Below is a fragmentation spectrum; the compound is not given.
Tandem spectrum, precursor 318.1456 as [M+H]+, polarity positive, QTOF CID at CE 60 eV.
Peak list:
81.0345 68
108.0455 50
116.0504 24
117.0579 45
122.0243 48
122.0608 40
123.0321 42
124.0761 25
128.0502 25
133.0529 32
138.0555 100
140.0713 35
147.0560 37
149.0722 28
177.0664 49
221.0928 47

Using [M+H]+, the arithmetic 318.1456 - 1.0073 gives 317.1383 Da for M.
Entry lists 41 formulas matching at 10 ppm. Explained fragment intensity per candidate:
C9H19N9O2S +0.3 ppm, 96%
C16H19N3O4 +2.4 ppm, 100%
C10H20N7O3P +5.7 ppm, 96%
C9H16FN9O3 +7.3 ppm, 96%
C11H17F2N7O2 -9.0 ppm, 96%
Given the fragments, C16H19N3O4 is the most plausible formula (+2.4 ppm; RDBE 9).
Assign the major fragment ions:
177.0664 C9H9N2O2+, loss of C7H11NO2
138.0555 C7H8NO2+, loss of C9H12N2O2
122.0243 C6H4NO2+, loss of C10H16N2O2
108.0455 C6H6NO+, loss of C10H14N2O3
81.0345 C5H5O+, loss of C11H15N3O3
Substructures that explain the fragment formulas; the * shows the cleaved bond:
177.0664 *NC1CCOC1c1ccc(O*)nc1
138.0555 *OC(*)c1ccc(OC)nc1
122.0243 *C(=O)NCc1ccco1
108.0455 *c1ccc(OC)nc1
Result: 1-[(furan-2-yl)methyl]-3-[(2R,3S)-2-(6-methoxypyridin-3-yl)oxolan-3-yl]urea | C16H19N3O4 | COc1ccc(C2OCCC2NC(=O)NCc2ccco2)cn1
